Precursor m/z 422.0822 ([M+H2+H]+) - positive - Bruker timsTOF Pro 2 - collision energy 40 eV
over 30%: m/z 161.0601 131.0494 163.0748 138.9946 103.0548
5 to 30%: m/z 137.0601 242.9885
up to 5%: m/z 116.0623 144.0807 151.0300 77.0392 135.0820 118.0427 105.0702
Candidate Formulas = C20H18ClNO5S (-0.4 ppm), C10H22Cl2F3N5OS2 (-0.5 ppm), C11H19Cl2N5O8 (-4.3 ppm), C14H10FN9O4S (+7.7 ppm); 251 CHNOPSFCl formulas within 10 ppm
Formula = C20H18ClNO5S
Fragments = 242.9885 C10H8ClO3S+; 163.0748 C10H11O2+; 161.0601 C10H9O2+; 131.0494 C9H7O+; 116.0623 C9H8+; 103.0548 C8H7+
Smiles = COc1cccc2cc(CNC(=O)C3(S(=O)(=O)c4ccc(Cl)cc4)CC3)oc12
Name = 1-(4-chlorobenzenesulfonyl)-N-[(7-methoxy-1-benzofuran-2-yl)methyl]cyclopropane-1-carboxamide
